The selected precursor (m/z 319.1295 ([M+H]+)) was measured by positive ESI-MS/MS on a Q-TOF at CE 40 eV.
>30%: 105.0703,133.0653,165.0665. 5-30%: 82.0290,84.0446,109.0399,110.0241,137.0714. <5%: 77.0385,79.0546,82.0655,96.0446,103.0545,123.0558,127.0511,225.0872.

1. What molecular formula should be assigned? C16H18N2O5
2. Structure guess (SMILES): c1ccccc1OCC(C)(NC(=O)c1cc(C)no1)C(=O)OC
3. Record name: methyl 2-methyl-2-[(3-methyl-1,2-oxazol-5-yl)formamido]-3-phenoxypropanoate
